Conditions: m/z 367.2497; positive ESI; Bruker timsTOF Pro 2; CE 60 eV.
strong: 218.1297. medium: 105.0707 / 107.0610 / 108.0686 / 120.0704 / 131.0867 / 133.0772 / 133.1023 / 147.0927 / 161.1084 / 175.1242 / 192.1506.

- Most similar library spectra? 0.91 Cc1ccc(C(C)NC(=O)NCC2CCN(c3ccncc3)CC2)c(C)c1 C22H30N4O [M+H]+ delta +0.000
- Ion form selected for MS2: [M+H]+
- Formulas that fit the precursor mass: C22H30N4O (+1.3 ppm), C22H38S2 (+2.5 ppm), C20H40Cl2O (-8.7 ppm); 27 CHNOPSFCl formulas within 10 ppm
- Which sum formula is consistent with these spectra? C22H30N4O
- Write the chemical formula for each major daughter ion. 218.1297 C12H16N3O+; 192.1506 C11H18N3+; 175.1242 C11H15N2+; 161.1084 C10H13N2+; 133.1023 C10H13+; 120.0704 C7H8N2+; 108.0686 C6H8N2+; 107.0610 C6H7N2+
- Name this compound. 1-[1-(2,3-dimethylphenyl)ethyl]-3-{[1-(pyridin-4-yl)piperidin-4-yl]methyl}urea
- Translate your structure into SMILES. Cc1cccc(C(C)NC(=O)NCC2CCN(c3ccncc3)CC2)c1C
